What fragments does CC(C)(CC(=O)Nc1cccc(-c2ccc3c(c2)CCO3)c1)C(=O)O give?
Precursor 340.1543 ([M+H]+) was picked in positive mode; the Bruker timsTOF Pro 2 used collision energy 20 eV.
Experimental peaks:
>30%	212.108, 294.150, 322.144
5-30%	238.087, 252.139, 340.154
<5%	101.060, 129.055, 195.081
Collision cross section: 191.1
